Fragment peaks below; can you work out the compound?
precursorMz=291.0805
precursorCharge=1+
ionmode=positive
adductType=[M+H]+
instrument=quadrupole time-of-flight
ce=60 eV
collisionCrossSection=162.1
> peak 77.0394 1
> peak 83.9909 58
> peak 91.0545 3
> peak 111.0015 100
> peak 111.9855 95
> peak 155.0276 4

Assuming [M+H]+, what neutral mass results? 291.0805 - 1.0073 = 290.0732 Da.
Formula: C14H14N2O3S, +2.4 ppm, RDBE 9 (one of 52 candidates at 10 ppm).
Main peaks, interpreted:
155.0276 C6H7N2OS+, loss of C8H8O2
111.9855 C4H2NOS+, loss of C10H13NO2
111.0015 C4H3N2S+, loss of C10H12O3
91.0545 C7H7+, loss of C7H8N2O3S; benzyl/tropylium
83.9909 C3H2NS+, loss of C11H13NO3
Proposed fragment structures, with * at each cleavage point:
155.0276 *CCN(*)C(=O)c1cscn1
111.9855 *C(=O)c1cscn1
83.9909 *c1cscn1
In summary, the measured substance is O=C(c1cscn1)N1CCOc2ccccc2C1CO, of composition C14H14N2O3S.
